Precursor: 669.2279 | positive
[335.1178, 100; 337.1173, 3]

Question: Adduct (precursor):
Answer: [2M+H]+
Question: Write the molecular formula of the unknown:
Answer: C15H18N4O3S
Question: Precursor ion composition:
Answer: C30H37N8O6S2+
Question: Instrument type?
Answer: Bruker timsTOF Pro 2
Question: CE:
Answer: 20 eV
Question: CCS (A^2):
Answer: 239.7
